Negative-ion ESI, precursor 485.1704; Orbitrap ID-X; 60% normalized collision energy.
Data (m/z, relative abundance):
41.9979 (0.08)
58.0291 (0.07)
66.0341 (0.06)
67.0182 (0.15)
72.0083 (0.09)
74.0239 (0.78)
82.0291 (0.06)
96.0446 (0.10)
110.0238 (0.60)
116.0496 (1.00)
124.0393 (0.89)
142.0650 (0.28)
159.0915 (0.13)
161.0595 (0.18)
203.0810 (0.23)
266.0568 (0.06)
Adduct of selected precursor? [M-H]-. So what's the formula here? C28H26N2O6. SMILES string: C(c1c[nH]c2ccccc12)C(NC(=O)CCc1c(C)c2cc3c(C)c(C)oc3cc2oc1=O)C(=O)O. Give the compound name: EiM07-28450.
